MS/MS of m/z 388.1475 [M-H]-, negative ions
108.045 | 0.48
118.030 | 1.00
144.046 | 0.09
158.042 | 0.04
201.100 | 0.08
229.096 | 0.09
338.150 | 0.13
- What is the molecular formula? C20H21F2N3O3
- What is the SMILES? CC(Nc1cccc(N2CCCC2=O)c1)C(=O)Nc1ccccc1OC(F)F
- Instrument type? Bruker timsTOF Pro 2
- CE: 40 eV
- CCS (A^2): 199.0
